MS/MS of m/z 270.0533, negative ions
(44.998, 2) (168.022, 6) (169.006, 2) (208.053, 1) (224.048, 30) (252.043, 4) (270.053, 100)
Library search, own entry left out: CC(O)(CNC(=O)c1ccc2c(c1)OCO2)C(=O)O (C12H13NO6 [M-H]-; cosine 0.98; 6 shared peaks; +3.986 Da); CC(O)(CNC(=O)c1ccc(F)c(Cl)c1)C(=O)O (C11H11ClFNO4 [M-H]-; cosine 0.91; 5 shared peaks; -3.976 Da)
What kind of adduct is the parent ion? [M-H]-
Formula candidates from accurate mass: C10H10FN3O5 (+0.5 ppm), C16H8F3N (-1.1 ppm), C8H12F3N3O2S (+1.3 ppm), C6H15ClN5O3P (+1.7 ppm), C12H14ClNO4 (-2.1 ppm); 15 CHNOPSFCl formulas within 5 ppm
Proposed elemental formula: C12H14ClNO4
Groups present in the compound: carboxylic acid, amide, alcohol, benzene ring, aryl chloride
Compound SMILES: Cc1ccc(C(=O)NCC(C)(O)C(=O)O)cc1Cl
Best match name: 3-[(3-chloro-4-methylphenyl)formamido]-2-hydroxy-2-methylpropanoic acid
Which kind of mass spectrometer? Orbitrap ID-X
Energy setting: NCE 20
